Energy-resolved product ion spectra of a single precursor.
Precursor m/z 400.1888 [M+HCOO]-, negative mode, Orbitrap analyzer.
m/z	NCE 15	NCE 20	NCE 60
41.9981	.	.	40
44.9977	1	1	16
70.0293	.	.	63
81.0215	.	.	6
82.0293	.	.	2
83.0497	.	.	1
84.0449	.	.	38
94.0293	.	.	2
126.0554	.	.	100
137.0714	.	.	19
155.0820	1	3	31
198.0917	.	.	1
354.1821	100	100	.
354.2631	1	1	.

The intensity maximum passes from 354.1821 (C20H24N3O3-) at low energy to 126.0554 (C6H8NO2-) at high energy.
- What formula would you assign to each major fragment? 354.1821 C20H24N3O3-; 155.0820 C7H11N2O2-; 137.0714 C7H9N2O-; 126.0554 C6H8NO2-; 84.0449 C4H6NO-; 70.0293 C3H4NO-; 41.9981 CNO-
- From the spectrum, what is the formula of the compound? C20H25N3O3
- Translate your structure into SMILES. N(C(=O)C1(C)CCC(=O)NC1)C1CC(=O)N(C2CC2c2ccccc2)C1
